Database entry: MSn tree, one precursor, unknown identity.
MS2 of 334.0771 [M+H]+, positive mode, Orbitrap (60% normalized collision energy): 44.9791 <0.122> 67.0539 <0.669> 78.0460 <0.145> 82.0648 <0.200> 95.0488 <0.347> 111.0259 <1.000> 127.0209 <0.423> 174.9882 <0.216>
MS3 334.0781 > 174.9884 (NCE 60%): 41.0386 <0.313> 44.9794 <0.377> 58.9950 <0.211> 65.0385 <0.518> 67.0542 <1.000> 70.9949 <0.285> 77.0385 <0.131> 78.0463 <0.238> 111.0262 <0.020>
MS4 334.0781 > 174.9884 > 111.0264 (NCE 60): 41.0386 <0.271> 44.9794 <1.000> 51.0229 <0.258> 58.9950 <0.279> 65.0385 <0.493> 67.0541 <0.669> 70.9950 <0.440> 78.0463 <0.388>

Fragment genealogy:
C13H20NO5S2+ -(C7H13NO3)-> C6H7O2S2+ -(O2S)-> C6H7S+
Which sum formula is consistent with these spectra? C13H19NO5S2. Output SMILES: Cc1cc(S(=O)(=O)N2CCC(OCC(=O)O)CC2)c(C)s1.
